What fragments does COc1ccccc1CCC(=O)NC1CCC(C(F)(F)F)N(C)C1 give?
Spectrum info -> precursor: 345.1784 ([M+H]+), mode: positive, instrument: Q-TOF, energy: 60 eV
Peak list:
77.040 4
79.055 4
82.066 10 C5H8N+
91.055 100 C7H7+
93.071 8
96.081 9 C6H10N+
97.089 12 C6H11N+
103.055 3
105.070 11
110.022 2 C3H3F3N+
112.037 8 C3H5F3N+
121.065 31
135.081 7
138.053 21 C5H7F3N+
166.085 88 C7H11F3N+
CCS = 170.3
